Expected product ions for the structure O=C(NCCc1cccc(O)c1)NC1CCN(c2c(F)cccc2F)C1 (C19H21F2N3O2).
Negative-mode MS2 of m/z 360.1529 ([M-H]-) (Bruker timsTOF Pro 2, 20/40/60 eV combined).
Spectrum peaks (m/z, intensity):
strong (>30%): 119.0500 136.0768 240.0958 360.1527
medium (5-30%): 107.0506 128.0312 162.0558 340.1453
